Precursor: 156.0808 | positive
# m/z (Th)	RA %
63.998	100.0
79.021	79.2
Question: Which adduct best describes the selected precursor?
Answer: [M+H-2H2O]+
Question: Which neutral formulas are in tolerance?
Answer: C11H13NO2 (+0.1 ppm), C6H14ClN5 (+4.6 ppm)
Question: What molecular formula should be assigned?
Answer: C11H13NO2
Question: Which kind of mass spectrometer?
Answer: Orbitrap ID-X
Question: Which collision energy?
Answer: 60% (normalized)
